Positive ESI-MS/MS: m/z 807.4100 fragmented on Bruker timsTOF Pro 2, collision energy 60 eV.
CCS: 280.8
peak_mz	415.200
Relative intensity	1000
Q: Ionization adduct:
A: [2M+Na]+
Q: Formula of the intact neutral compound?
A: C24H28N2O3
Q: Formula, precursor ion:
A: C48H56N4NaO6+
Q: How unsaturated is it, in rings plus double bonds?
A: 12
